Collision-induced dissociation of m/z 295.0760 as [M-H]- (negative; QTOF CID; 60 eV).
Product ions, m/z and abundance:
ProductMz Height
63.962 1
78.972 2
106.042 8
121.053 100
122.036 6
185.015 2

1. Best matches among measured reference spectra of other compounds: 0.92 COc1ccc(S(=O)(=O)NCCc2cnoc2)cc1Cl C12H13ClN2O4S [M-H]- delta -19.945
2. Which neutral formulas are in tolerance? C13H16N2O4S (+0.7 ppm), C16H12F4O (+2.9 ppm), C11H15F3N2O2S (+8.9 ppm); 49 CHNOPSFCl formulas within 10 ppm
3. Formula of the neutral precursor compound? C13H16N2O4S
4. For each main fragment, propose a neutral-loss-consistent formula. 106.042 C7H6O-
5. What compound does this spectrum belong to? 4-methoxy-3-methyl-N-[2-(1,2-oxazol-4-yl)ethyl]benzene-1-sulfonamide
6. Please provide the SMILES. COc1ccc(S(=O)(=O)NCCc2cnoc2)cc1C
